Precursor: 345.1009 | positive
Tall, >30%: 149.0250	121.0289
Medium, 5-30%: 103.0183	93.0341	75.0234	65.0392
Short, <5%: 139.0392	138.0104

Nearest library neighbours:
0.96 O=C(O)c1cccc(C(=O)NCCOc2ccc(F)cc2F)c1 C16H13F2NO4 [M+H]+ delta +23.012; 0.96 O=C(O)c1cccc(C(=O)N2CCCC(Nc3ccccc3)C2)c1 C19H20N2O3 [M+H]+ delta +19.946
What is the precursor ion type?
[M+H]+
Formula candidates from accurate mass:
C18H17ClN2O3 (+2.5 ppm), C24H12N2O (-3.9 ppm), C9H21N4O6PS (+4.9 ppm); 93 CHNOPSFCl formulas within 10 ppm
What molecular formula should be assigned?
C18H17ClN2O3
PRECURSOR_FORMULA:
C18H18ClN2O3+
Annotate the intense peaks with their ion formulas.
149.0250 C8H5O3+; 121.0289 C7H5O2+; 103.0183 C7H3O+; 93.0341 C6H5O+; 75.0234 C6H3+
Name:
3-[4-(3-chlorophenyl)piperazine-1-carbonyl]benzoic acid
Inferred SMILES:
O=C(O)c1cccc(C(=O)N2CCN(c3cccc(Cl)c3)CC2)c1
Instrument:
Bruker timsTOF Pro 2
Collision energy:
60 eV
CCS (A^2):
187.8
